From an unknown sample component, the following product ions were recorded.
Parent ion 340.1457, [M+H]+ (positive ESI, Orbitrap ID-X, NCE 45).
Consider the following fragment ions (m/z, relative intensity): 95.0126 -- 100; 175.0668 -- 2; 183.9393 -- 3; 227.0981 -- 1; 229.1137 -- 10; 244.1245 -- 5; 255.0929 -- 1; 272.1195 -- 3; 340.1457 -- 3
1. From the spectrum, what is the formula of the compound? C19H18FN3O2
2. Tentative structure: O=C(c1ccoc1)N1CCCC(c2cc(-c3ccc(F)cc3)n[nH]2)C1
3. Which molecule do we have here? 3-[3-(4-FLUOROPHENYL)-1H-PYRAZOL-5-YL]-1-(FURAN-3-CARBONYL)PIPERIDINE
